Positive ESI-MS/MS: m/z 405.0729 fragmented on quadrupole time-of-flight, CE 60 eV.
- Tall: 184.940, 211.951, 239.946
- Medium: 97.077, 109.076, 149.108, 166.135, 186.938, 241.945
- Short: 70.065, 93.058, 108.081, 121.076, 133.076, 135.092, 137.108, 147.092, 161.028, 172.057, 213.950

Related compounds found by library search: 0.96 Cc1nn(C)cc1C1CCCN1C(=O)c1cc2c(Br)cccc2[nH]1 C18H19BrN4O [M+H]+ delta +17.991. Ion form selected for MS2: [M+H]+. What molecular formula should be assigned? C18H18BrFN4O. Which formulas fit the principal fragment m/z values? 239.946 C9H4BrFNO+; 211.951 C8H4BrFN+; 137.108 C8H13N2+; 133.076 C8H9N2+; 109.076 C6H9N2+; 108.081 C7H10N+; 97.077 C5H9N2+; 70.065 C4H8N+. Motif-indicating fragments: 70.065 = pyrrolinium (proline/pyrrolidine immonium). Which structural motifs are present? amide, benzene ring, indole, pyrrolidine, pyrazole, aryl fluoride, aryl bromide. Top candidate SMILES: Cc1nn(C)cc1C1CCCN1C(=O)c1cc2c(F)cc(Br)cc2[nH]1.
